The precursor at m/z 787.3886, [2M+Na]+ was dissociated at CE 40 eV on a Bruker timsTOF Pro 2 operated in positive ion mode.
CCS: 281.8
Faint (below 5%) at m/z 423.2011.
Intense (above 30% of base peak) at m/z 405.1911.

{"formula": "C21H26N4O3", "rdbe": "11"}
